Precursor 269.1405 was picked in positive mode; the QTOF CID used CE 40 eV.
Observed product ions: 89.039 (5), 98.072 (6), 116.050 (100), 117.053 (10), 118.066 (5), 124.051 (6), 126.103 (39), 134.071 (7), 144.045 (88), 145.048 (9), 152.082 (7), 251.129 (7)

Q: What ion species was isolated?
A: [M+H]+
Q: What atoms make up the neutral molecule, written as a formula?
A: C15H16N4O
Q: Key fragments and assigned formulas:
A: 251.129 C15H15N4+; 152.082 C7H10N3O+; 144.045 C9H6NO+; 134.071 C7H8N3+; 126.103 C6H12N3+; 124.051 C5H6N3O+; 116.050 C8H6N+; 98.072 C4H8N3+
Q: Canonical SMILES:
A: CCc1[nH]nc(NC(=O)c2cccc3cc[nH]c23)c1C
